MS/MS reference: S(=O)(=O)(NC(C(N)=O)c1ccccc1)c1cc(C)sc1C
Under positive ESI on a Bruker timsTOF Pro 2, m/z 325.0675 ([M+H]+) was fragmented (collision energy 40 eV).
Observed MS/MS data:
{77.040, 0.078} C6H5+ | {78.048, 0.031} | {79.055, 0.122} C6H7+ | {85.012, 0.023} | {99.027, 0.020} C5H7S+ | {106.066, 1.000} C7H8N+ | {111.027, 0.572} C6H7S+ | {127.022, 0.305} | {134.061, 0.178} C8H8NO+ | {174.989, 0.362} C6H7O2S2+
CCS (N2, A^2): 170.9
